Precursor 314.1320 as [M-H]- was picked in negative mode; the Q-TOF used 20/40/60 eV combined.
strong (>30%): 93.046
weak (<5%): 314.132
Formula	C17H18FN3O2
Name	3-{[(2R,3S)-2-(4-fluorophenyl)oxolan-3-yl]methyl}-1-(pyridin-4-yl)urea
Smiles	O=C(NCC1CCOC1c1ccc(F)cc1)Nc1ccncc1
